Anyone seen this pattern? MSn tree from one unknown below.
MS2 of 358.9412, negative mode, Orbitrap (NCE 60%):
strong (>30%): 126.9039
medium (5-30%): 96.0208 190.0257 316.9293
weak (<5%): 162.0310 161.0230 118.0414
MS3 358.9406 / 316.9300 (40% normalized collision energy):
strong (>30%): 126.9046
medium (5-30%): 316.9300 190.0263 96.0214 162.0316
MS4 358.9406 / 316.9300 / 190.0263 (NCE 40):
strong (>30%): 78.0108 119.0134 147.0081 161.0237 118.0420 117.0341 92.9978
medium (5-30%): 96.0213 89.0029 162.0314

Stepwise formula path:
C12H8IO5-, minus C2H2O gives C10H6IO4-, minus I gives C10H6O4-
{"adduct": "[M-H]-", "formula": "C12H9IO5", "smiles": "c1c(C)oc2c(I)c(O)cc(OC(C)=O)c2c1=O", "name": "7-hydroxy-8-iodo-2-methyl-4-oxo-4H-chromen-5-yl acetate"}
